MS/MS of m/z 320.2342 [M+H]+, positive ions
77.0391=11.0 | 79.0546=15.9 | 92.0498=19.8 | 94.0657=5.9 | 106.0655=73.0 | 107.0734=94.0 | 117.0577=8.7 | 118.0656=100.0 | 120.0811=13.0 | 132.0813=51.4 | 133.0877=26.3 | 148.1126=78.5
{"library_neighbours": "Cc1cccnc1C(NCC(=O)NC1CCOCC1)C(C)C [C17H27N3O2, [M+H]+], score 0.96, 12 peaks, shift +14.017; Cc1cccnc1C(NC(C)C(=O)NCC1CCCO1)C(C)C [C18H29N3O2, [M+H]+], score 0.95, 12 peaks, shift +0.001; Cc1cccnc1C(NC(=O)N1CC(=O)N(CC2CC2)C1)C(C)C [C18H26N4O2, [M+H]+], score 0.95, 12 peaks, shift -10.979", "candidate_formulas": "C17H34ClNO2 (-2.8 ppm), C18H29N3O2 (+3.0 ppm), C11H26FN9O (+7.8 ppm), C13H27F2N7 (-8.4 ppm); 10 CHNOPSFCl formulas within 10 ppm", "formula": "C18H29N3O2", "precursor_ion": "C18H30N3O2+", "fragments": "148.1126 C10H14N+, 132.0813 C9H10N+, 118.0656 C8H8N+, 107.0734 C7H9N+, 106.0655 C7H8N+", "rdbe": "6", "smiles": "Cc1cccnc1C(NCC(=O)N1CC(C)OC(C)C1)C(C)C", "instrument": "Bruker timsTOF Pro 2", "collision_energy": "60 eV", "ccs": "184.0"}
